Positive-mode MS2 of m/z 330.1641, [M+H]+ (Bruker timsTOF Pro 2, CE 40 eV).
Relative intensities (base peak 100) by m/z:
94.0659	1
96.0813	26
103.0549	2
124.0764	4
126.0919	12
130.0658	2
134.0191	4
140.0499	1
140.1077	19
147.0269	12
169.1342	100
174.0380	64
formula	C18H23N3OS
smiles	CN(C)C(=O)C1CCN(Cc2ncc(-c3ccccc3)s2)CC1
